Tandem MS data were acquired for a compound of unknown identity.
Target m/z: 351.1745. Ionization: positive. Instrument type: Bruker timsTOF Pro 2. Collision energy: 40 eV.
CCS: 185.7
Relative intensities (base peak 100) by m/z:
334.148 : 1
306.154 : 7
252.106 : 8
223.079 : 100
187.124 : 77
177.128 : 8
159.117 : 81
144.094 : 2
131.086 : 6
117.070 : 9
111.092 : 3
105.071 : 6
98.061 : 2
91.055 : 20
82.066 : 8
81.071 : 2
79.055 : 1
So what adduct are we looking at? [M+H]+. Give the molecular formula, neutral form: C18H26N2O3S. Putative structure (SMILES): O=C(N)C1CCN(S(=O)(=O)c2ccc(C3CCCCC3)cc2)CC1.
